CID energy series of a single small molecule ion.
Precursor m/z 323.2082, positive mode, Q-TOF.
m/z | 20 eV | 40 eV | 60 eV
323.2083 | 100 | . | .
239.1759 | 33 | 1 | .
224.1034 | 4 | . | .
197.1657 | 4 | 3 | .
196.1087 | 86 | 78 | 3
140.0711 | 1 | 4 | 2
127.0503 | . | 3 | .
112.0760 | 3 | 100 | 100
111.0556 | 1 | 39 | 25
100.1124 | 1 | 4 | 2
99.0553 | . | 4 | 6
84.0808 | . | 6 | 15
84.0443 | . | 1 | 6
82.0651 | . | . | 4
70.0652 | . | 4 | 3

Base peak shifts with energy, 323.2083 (C16H27N4O3+) first, then 112.0760 (C6H10NO+) at the top of the ramp.
ADDUCT: [M+H]+
FRAGMENTS: 239.1759 C13H23N2O2+; 196.1087 C9H14N3O2+; 112.0760 C6H10NO+; 111.0556 C5H7N2O+; 84.0808 C5H10N+
FORMULA: C16H26N4O3
SMILES: C(=O)(CN1CC(C)OC(c2nnc(C)o2)C1)N1CCC(C)CC1
